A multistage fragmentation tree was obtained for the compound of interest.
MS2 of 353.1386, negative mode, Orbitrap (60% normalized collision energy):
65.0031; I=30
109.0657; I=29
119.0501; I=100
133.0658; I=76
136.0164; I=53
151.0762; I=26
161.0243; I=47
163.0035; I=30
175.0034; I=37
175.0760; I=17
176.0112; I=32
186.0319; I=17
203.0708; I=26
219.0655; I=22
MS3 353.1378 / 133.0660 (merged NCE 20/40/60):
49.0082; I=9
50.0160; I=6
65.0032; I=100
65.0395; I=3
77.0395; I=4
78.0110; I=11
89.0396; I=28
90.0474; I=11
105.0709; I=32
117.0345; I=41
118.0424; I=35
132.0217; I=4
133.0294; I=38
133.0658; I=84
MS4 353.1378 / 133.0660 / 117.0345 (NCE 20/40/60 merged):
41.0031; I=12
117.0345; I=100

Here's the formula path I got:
C21H21O5-, minus C12H12O4 gives C9H9O-, minus CH4 gives C8H5O-
Adduct	[M-H]-
Formula	C21H22O5
Smiles	COc1ccc(C2CC(=O)c3c(cc(O)c(CC=C(C)C)c3O)O2)cc1
